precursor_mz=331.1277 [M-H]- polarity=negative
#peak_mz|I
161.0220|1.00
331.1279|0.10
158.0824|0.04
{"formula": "C15H19F3N2O3", "fragments": "161.0220 C7H4F3O-, 158.0824 C7H12NO3-", "smiles": "N(CC(C)(C)C(N)=O)C(=O)C(C)Oc1ccccc1C(F)(F)F", "name": "2,2-dimethyl-3-{2-[2-(trifluoromethyl)phenoxy]propanamido}propanamide", "instrument": "Bruker timsTOF Pro 2", "collision_energy": "stepped 20/40/60 eV", "ccs": "171.4"}
